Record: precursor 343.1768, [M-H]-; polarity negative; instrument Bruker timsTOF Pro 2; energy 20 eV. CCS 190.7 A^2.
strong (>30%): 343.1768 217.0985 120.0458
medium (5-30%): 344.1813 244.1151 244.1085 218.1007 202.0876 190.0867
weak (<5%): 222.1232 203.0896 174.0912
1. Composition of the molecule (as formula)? C18H24N4O3
2. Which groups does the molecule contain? amide, benzene ring
3. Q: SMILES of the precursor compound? CC(=O)NC(C)(C)c1noc(C(NC(=O)c2ccccc2)C(C)C)n1
